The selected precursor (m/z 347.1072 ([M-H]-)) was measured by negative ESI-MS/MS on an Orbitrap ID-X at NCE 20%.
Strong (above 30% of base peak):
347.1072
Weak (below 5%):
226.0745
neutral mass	348.1144
formula	C17H20N2O4S
rdbe	9
smiles	CC(C)CS(=O)(=O)Nc1ccc2c(c1)N(C(=O)c1ccco1)CC2
